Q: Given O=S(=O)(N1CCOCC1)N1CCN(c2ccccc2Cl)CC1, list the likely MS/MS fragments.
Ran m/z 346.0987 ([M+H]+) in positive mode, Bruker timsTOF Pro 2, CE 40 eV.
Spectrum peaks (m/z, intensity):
132.069 ; intensité 139 / 145.077 ; intensité 20 / 154.042 ; intensité 999 / 159.093 ; intensité 26 / 160.100 ; intensité 57 / 161.108 ; intensité 261 / 166.042 ; intensité 34 / 168.058 ; intensité 50 / 193.053 ; intensité 126 / 195.069 ; intensité 295
